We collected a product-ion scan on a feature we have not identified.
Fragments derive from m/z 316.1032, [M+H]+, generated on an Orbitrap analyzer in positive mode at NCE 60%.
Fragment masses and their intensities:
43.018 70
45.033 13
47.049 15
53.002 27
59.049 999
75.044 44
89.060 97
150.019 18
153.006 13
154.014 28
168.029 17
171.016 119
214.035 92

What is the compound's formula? C13H17NO8
Proposed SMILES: COC(=O)c1c(OC)c(=O)c(C(=O)O)cn1CC(OC)OC
